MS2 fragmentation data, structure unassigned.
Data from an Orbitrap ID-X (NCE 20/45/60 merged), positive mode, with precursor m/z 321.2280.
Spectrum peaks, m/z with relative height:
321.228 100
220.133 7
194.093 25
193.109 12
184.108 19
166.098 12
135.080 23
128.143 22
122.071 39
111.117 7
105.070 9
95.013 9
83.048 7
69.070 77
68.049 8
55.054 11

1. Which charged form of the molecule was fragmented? [M+H]+
2. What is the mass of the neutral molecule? 320.2212
3. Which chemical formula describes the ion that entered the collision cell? C17H29N4O2+
4. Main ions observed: 194.093 C9H12N3O2+; 122.071 C6H8N3+; 69.070 C5H9+
5. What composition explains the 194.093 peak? C9H12N3O2+
6. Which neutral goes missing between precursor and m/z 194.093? C8H17N
7. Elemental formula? C17H28N4O2
8. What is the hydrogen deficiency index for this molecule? 6
9. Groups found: amide
10. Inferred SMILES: O=C(Cc1nc(C2CCOCC2)n[nH]1)NCCCC1CCCC1
11. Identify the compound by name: N-(3-cyclopentylpropyl)-2-[5-(oxan-4-yl)-4H-1,2,4-triazol-3-yl]acetamide
